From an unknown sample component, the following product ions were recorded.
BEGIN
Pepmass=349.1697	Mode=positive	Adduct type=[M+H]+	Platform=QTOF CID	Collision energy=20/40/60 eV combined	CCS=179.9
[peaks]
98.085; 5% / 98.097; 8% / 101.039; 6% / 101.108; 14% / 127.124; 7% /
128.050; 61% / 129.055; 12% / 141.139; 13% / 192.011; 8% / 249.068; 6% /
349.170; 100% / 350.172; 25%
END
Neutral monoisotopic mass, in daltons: 348.1620
Precursor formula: C17H25N4O2S+
State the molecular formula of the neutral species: C17H24N4O2S
Present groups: tertiary amine; sulfonamide; benzene ring; pyridine; piperazine
Q: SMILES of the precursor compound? CC(CNS(=O)(=O)c1cccc2cnccc12)N1CCN(C)CC1
